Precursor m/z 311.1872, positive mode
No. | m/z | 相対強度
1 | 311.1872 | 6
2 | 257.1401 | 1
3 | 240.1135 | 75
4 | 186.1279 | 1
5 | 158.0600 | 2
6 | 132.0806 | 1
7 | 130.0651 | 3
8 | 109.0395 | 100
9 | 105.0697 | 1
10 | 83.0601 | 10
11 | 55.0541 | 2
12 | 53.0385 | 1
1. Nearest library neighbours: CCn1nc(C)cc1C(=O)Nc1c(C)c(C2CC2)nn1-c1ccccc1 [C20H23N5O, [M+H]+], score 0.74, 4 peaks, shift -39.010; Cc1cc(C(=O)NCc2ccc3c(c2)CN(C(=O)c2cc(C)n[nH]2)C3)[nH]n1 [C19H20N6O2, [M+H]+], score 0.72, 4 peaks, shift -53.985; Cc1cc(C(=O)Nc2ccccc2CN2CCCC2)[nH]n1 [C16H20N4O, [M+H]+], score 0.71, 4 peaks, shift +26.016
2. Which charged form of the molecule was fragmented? [M+H]+
3. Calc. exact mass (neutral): 310.1794
4. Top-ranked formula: C18H22N4O
5. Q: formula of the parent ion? C18H23N4O+
6. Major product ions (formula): 240.1135 C14H14N3O+; 109.0395 C5H5N2O+; 83.0601 C4H7N2+
7. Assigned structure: Cn1cc(C(=O)Nc2ccc(C3CC3NCC3CC3)cc2)cn1
8. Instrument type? Orbitrap ID-X
9. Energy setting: NCE 15/20/60 merged
